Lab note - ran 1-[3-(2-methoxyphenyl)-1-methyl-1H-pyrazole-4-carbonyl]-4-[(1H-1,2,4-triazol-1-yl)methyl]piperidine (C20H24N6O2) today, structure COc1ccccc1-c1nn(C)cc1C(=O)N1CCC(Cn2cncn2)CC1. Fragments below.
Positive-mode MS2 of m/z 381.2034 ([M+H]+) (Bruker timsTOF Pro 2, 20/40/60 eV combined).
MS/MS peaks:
118.065 (2), 146.060 (4), 160.076 (2), 172.063 (3), 187.087 (11), 200.058 (44), 215.082 (100), 381.204 (5)
Collision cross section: 194.0
